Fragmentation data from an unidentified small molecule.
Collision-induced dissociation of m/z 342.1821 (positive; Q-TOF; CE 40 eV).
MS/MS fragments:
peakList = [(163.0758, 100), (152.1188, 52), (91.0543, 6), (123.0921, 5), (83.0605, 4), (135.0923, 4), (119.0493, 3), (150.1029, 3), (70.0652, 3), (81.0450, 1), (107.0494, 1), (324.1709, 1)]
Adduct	[M+H]+
Formula	C19H23N3O3
Groups	amide; benzene ring; piperidine; pyrazole
Smiles	CC(C(=O)N1CCCC(c2ccn[nH]2)C1)c1ccc2c(c1)OCCO2
